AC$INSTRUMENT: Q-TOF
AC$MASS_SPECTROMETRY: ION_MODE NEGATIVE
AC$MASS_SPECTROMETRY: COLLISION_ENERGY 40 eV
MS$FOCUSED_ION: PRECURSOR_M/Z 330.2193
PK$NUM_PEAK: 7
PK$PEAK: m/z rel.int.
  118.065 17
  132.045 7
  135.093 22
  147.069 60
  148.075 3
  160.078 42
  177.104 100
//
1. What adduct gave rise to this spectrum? [M-H]-
2. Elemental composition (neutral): C19H29N3O2
3. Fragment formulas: 177.104 C10H13N2O-, 160.078 C10H10NO-, 147.069 C9H9NO-
4. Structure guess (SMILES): C1(C)CC(C)CC(NC(=O)NCCc2ccc(NC(C)=O)cc2)C1
